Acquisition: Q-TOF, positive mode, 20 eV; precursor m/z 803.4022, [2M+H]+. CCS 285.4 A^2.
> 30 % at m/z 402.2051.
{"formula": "C22H23N7O", "precursor_ion": "C44H47N14O2+", "fragments": "402.2051 C22H24N7O+"}
